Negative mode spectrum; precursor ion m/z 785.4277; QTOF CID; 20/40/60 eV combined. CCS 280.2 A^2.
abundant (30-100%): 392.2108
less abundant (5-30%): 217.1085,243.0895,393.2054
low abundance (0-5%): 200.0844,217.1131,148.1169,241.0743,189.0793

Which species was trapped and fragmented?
[2M-H]-
Neutral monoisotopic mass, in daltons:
393.2165
Q: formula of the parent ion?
C44H53N10O4-
Fragment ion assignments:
392.2108 C22H26N5O2-, 243.0895 C12H11N4O2-, 217.1085 C11H13N4O-
m/z 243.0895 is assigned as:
C12H11N4O2-
Which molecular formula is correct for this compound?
C22H27N5O2
Compute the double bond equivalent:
12
Detected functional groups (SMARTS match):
amide; benzene ring; pyrazole; pyrimidine
Which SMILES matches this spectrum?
O=C(CCc1c(C)nc2c(C(N)=O)cnn2c1C)Nc1c(CC)cccc1CC
